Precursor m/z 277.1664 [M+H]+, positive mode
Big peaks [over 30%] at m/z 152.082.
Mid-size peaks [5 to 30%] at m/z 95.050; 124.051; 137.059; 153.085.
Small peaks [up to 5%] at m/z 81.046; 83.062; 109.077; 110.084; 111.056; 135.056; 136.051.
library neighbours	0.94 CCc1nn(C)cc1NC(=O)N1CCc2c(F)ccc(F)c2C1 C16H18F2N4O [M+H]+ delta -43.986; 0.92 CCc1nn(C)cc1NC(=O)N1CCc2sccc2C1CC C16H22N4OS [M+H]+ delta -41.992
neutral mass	276.1586
formula	C14H20N4O2
fragments	152.082 C7H10N3O+, 137.059 C8H9O2+, 124.051 C5H6N3O+, 109.077 C6H9N2+, 95.050 C6H7O+
smiles	CCc1nn(C)cc1NC(=O)N(C)C(C)c1ccco1
name	3-(3-ethyl-1-methyl-1H-pyrazol-4-yl)-1-[1-(furan-2-yl)ethyl]-1-methylurea
instrument	Bruker timsTOF Pro 2
collision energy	40 eV
ccs	167.8
